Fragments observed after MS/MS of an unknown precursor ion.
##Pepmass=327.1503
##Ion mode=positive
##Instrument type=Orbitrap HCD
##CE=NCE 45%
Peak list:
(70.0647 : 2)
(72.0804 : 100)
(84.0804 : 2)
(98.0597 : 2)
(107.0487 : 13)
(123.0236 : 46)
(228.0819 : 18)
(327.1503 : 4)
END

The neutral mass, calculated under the [M+H]+ assumption, is 327.1503 - 1.0073 = 326.1430 Da.
Candidates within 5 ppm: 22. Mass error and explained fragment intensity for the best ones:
C19H19FN2O2 -0.1 ppm, 100%
C9H17F3N8O2 +1.1 ppm, 75%
C22H18N2O +3.4 ppm, 100%
C16H20F2N2O3 -3.6 ppm, 90%
C12H16F2N8O +4.6 ppm, 100%
Candidates C19H19FN2O2 and C22H18N2O share identical fragment coverage; final call C19H19FN2O2 (-0.1 ppm, RDBE 11).
Identify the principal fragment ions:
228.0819 C14H11FNO+, loss of C5H9NO
123.0236 C7H4FO+, loss of C12H16N2O
107.0487 C7H7O+, loss of C12H13FN2O
72.0804 C4H10N+, loss of C15H10FNO2
Cleavage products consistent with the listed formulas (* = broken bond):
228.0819 *Cc1ccc(NC(=O)c2cccc(F)c2)cc1
123.0236 *C(=O)c1cccc(F)c1
107.0487 *C(=O)c1cccc(*)c1
72.0804 *N1CCCC1
The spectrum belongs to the C19H19FN2O2 compound c1cc(NC(=O)c2cccc(F)c2)ccc1CC(=O)N1CCCC1.
